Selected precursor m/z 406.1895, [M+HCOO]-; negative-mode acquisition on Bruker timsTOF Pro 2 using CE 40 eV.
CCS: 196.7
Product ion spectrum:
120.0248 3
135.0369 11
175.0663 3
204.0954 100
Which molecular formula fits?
C18H24FN5O2
Which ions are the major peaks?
204.0954 C11H11FN3-, 135.0369 C7H4FN2-
Suggested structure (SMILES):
N#Cc1c(F)cccc1N1CCN(C(=O)NCC2CNCCCO2)CC1
Known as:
4-(2-cyano-3-fluorophenyl)-N-[(1,4-oxazepan-2-yl)methyl]piperazine-1-carboxamide
